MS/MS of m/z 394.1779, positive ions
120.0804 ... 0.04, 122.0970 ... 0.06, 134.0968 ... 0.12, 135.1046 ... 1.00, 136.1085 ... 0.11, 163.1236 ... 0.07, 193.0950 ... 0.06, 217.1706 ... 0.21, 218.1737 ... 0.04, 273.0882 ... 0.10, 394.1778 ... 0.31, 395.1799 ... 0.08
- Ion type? [M+H]+
- Enter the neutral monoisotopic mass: 393.1698
- MolecularFormula: C17H26F3N3O2S
- Substructures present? tertiary amine, sulfonamide, pyridine, piperidine, trifluoromethyl
- Please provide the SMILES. CC(C)c1cccc(CN2CCC(N(CC(F)(F)F)S(C)(=O)=O)CC2)n1
- MS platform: Bruker timsTOF Pro 2
- CE: 40 eV
- Collision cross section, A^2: 187.2
